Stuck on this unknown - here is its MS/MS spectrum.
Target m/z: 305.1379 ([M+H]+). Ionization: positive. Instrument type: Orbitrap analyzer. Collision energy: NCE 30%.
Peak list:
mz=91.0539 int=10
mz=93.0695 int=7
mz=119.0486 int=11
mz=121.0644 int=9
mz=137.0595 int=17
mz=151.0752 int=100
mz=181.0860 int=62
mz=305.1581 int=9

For [M+H]+ the neutral molecule weighs 305.1379 - 1.0073 = 304.1306.
For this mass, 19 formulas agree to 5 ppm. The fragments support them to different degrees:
C15H22F2O2S -0.8 ppm, 100%
C17H20O5 -1.5 ppm, 100%
C11H21N4O4P +1.9 ppm, 100%
C10H17FN6O4 +3.6 ppm, 100%
Tied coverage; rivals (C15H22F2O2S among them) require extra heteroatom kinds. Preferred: C17H20O5, -1.5 ppm, RDBE 8.
Fragments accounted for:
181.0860 C10H13O3+, loss of C7H8O2
151.0752 C9H11O2+, loss of C8H10O3
137.0595 C8H9O2+, loss of C9H12O3
121.0644 C8H9O+, loss of C9H12O4
119.0486 C8H7O+, loss of C9H14O4
93.0695 C7H9+, loss of C10H12O5
91.0539 C7H7+, loss of C10H14O5; benzyl/tropylium
Which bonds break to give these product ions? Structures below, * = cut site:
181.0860 *CCc1cc(OC)c(O)c(OC)c1
151.0752 *CCc1ccc(O)c(OC)c1
137.0595 *Cc1ccc(O)c(OC)c1
Conclusion: Dendrophenol, C17H20O5, COc1cc(CCc2cc(OC)c(O)c(OC)c2)ccc1O.
NP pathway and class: Shikimates and Phenylpropanoids; Stilbenoids; Monomeric stilbenes
